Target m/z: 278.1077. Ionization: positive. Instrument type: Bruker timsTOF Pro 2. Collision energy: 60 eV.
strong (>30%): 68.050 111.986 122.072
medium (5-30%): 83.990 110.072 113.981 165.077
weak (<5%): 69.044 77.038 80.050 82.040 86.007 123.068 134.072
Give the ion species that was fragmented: [M+H]+. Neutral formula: C12H15N5OS. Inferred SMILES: Cn1c(CNC(=O)c2cscn2)nnc1C1CCC1. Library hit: N-[(5-cyclobutyl-4-methyl-4H-1,2,4-triazol-3-yl)methyl]-1,3-thiazole-4-carboxamide.
